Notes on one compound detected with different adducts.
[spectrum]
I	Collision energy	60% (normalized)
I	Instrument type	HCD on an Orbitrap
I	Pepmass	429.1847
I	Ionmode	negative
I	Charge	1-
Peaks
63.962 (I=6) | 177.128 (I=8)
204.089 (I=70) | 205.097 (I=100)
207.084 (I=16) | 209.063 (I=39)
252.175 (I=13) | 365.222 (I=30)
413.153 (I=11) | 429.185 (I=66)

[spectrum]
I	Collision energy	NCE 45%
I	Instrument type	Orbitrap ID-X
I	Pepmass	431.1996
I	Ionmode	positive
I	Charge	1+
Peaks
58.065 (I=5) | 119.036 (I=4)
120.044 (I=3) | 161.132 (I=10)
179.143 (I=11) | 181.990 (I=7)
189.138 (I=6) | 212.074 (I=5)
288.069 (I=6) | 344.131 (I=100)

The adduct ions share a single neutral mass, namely 430.1920 from 429.1847 as [M-H]-; 430.1923 from 431.1996 as [M+H]+.
formula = C23H30N2O4S
fragments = from the [M-H]- precursor, 413.153 C22H25N2O4S-; 209.063 C11H13O2S-; 207.084 C12H15OS-; 205.097 C11H13N2O2-; 204.089 C11H12N2O2-
name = 5-tert-butyl-2,3-dimethyl-N-[4-(4-morpholinylcarbonyl)phenyl]benzenesulfonamide
smiles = CC(C)(C)c1cc(C)c(C)c(S(=O)(=O)Nc2ccc(C(=O)N3CCOCC3)cc2)c1
